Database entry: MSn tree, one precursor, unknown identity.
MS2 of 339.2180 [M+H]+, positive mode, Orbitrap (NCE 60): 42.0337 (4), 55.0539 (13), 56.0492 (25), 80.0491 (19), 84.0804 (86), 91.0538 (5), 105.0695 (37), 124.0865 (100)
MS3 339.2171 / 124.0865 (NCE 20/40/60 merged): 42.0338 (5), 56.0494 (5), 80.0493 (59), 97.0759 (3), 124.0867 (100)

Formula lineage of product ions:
C20H27N4O+, minus C14H17NO gives C6H10N3+
FORMULA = C20H26N4O
SMILES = Cc1cc(N(C)C2CCN(C(=O)CCc3ccccc3)CC2)ncn1
